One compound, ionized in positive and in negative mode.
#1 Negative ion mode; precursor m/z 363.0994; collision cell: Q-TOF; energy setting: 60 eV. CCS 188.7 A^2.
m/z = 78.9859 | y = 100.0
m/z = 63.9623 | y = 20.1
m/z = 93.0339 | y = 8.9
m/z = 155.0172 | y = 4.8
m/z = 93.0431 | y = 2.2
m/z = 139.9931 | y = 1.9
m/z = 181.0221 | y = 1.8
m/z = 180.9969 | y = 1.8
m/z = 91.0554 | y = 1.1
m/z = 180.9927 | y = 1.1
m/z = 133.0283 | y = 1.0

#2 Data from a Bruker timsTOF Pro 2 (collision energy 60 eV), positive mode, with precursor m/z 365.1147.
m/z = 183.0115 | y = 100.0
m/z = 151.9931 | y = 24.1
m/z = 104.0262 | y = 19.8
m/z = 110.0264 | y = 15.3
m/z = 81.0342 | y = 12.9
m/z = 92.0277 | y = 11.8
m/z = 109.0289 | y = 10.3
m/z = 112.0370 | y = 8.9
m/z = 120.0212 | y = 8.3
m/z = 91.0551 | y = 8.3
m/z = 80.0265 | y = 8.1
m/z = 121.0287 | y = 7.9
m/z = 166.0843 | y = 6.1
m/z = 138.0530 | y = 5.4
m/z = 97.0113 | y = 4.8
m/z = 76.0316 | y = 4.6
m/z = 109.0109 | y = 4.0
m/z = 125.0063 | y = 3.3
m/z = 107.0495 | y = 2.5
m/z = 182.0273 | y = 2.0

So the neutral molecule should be 364.1067 from 363.0994 as [M-H]-; 364.1074 from 365.1147 as [M+H]+.
1. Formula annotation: C15H19F3N2O3S
2. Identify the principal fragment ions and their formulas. from the [M-H]- precursor, 155.0172 C7H7O2S-; 93.0339 C6H5O-; 78.9859 CH3O2S-; 63.9623 O2S-
3. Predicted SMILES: CS(=O)(=O)c1ccccc1C(=O)NC1CCN(CC(F)(F)F)CC1
